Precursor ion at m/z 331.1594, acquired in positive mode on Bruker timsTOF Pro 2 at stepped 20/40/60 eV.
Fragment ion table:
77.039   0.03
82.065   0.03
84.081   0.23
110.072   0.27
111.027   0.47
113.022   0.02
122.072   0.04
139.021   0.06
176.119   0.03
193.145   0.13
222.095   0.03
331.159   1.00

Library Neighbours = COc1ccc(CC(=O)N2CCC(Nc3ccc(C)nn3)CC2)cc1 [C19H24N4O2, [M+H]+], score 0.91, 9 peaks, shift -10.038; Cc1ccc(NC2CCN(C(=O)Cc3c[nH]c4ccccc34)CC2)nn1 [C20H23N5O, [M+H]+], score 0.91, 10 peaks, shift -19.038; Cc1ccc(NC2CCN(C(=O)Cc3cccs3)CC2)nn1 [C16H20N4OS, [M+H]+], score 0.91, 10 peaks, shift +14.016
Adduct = [M+H]+
Formula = C17H22N4OS
Diagnostic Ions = 84.081 = tetrahydropyridinium (piperidine type)
Smiles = Cc1ccc(NC2CCN(C(=O)Cc3ccc(C)s3)CC2)nn1
